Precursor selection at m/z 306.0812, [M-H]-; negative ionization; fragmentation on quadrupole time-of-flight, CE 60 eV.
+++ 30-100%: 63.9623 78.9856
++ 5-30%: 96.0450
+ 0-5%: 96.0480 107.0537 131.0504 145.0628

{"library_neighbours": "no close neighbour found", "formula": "C15H17NO4S", "smiles": "Cc1ccc2c(C)c(C(=O)NC3CCS(=O)(=O)C3)oc2c1"}
